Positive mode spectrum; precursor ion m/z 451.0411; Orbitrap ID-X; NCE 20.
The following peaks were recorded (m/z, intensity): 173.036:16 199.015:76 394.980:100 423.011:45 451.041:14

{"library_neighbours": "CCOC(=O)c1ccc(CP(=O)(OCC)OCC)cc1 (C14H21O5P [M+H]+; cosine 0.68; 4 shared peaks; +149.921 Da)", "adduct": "[M+H]+", "formula": "C19H20BrN2O4P", "neutral_losses": "C2H4 (ethylene) to 423.011", "class": "Anilides", "smiles": "CCOP(=O)(Cc1ccc(C(=O)Nc2ccc(Br)cc2C#N)cc1)OCC", "name": "Ibrolipim"}
